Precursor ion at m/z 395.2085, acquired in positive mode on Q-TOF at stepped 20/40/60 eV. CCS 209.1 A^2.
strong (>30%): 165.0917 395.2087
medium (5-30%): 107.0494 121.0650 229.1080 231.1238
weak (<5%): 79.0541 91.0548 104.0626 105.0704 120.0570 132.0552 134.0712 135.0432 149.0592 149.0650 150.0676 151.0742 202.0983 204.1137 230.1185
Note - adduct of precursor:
[M+H]+
If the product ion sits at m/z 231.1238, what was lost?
C10H12O2
Neutral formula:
C22H26N4O3
Best-matching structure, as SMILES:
COc1cc(C)c(CN(C)c2ccc(-c3nc(C)c(C)c(=O)[nH]3)cn2)cc1OC
